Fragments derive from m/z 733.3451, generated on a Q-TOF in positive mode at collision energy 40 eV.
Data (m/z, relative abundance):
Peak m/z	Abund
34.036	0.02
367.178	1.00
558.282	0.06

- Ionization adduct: [2M+H]+
- Neutral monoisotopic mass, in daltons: 366.1692
- Best-fit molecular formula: C20H22N4O3
